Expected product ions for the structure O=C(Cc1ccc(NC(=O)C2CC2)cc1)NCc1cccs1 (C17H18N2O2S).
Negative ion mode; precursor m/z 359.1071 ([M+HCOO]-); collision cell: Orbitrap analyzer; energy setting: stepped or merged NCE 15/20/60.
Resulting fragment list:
313.1016:100[C17H17N2O2S-] 44.9977:37 174.0917:8[C11H12NO-] 41.9980:5[CNO-] 327.0559:4 173.0838:3[C11H11NO-]
